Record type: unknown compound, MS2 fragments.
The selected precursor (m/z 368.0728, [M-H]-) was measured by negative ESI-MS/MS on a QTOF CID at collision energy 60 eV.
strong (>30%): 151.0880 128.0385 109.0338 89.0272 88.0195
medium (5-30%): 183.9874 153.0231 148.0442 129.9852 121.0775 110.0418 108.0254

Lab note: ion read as [M-H]-, so M = 368.0728 + 1.0073 = 369.0801 Da.
Accurate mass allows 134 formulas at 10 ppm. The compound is C15H16FN3O5S (+1.6 ppm, 9 rings plus double bonds).
Reading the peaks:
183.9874 C7H3FNO2S-, loss of C8H12N2O3
151.0880 C8H11N2O-, loss of C7H4FNO4S
121.0775 C7H9N2-, loss of C8H6FNO5S
110.0418 C6H5FN-, loss of C9H10N2O5S
108.0254 C6H3FN-, loss of C9H12N2O5S
89.0272 C6H3N-, loss of C9H12FN2O5S
88.0195 C6H2N-, loss of C9H13FN2O5S
Substructures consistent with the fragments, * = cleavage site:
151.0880 *c1cnn(C2CCOCC2)c1
110.0418 *Nc1ccc(*)c(F)c1
108.0254 *Nc1ccc(*)c(F)c1
The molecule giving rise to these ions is N(c1ccc(C(=O)O)c(F)c1)S(=O)(=O)c1cnn(C2CCOCC2)c1 (C15H16FN3O5S).
